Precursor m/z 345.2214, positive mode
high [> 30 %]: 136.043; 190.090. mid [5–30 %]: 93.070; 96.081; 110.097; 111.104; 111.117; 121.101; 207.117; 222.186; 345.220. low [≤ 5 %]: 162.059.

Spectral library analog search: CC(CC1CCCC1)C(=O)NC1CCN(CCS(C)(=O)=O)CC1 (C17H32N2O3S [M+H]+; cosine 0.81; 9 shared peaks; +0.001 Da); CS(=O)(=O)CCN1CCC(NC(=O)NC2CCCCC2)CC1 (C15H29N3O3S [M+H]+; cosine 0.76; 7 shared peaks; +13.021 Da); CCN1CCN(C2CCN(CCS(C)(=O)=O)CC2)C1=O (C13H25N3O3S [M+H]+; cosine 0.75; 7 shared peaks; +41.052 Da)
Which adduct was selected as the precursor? [M+H]+
Determine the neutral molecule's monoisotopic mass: 344.2134
So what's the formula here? C17H32N2O3S
Annotate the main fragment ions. 190.090 C8H16NO2S+; 136.043 C4H10NO2S+; 111.117 C8H15+; 111.104 C7H13N+; 110.097 C7H12N+
Identify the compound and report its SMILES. CC1CCC(CC(=O)NC2CCN(CCS(C)(=O)=O)CC2)CC1
Instrument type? Bruker timsTOF Pro 2
Which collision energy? 40 eV
Collision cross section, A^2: 184.9
